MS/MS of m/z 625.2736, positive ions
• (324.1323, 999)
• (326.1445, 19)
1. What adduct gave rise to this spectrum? [2M+Na]+
2. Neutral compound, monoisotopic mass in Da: 301.1426
3. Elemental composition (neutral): C16H19N3O3
4. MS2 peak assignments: 324.1323 C16H19N3NaO3+
5. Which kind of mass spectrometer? Bruker timsTOF Pro 2
6. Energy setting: 20 eV
7. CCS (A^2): 246.5
